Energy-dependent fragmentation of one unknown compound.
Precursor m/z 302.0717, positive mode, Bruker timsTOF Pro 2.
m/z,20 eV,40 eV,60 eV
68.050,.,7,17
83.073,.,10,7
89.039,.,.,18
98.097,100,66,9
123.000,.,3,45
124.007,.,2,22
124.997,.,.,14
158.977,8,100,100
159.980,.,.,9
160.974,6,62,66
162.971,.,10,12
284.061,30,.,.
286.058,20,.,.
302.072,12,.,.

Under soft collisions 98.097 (C6H12N+) leads; under hard collisions 158.977 (C7H5Cl2+) leads.
{"adduct": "[M+H]+", "formula": "C14H17Cl2NO2", "smiles": "c1cc(Cl)c(Cl)cc1CC(=O)N(C)CC(O)C1CC1", "name": "N-(2-cyclopropyl-2-hydroxyethyl)-2-(3,4-dichlorophenyl)-N-methylacetamide"}
